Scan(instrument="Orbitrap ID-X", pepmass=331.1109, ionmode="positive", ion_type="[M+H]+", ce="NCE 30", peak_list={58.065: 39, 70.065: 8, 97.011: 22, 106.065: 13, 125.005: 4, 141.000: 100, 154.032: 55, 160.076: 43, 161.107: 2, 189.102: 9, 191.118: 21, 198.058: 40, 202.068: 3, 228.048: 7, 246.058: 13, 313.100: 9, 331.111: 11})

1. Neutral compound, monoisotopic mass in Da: 330.1038
2. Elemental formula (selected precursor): C17H19N2O3S+
3. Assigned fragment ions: 198.058 C9H12NO2S+; 191.118 C11H15N2O+; 160.076 C10H10NO+; 154.032 C7H8NOS+; 141.000 C6H5O2S+; 106.065 C7H8N+; 97.011 C5H5S+; 58.065 C3H8N+
4. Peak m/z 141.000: C6H5O2S+
5. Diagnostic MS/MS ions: 70.065 = pyrrolinium (proline/pyrrolidine immonium)
6. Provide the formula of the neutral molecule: C17H18N2O3S
7. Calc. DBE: 10
8. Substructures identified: carboxylic acid; lactam; tertiary amine; benzene ring; thiophene
9. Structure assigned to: 3-{[methyl(2-oxo-1-phenylpyrrolidin-3-yl)amino]methyl}thiophene-2-carboxylic acid
10. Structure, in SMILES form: CN(Cc1ccsc1C(=O)O)C1CCN(c2ccccc2)C1=O
